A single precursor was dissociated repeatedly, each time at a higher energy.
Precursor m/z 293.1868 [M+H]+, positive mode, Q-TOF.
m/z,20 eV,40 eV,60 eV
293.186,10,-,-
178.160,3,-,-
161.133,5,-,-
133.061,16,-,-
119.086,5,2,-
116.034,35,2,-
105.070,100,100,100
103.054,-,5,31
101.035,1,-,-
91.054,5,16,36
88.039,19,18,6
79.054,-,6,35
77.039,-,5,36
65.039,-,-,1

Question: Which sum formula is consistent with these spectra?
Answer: C16H24N2O3
Question: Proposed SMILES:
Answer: c1ccccc1C(C)(C)C(CC)NC(=O)CNC(=O)OC
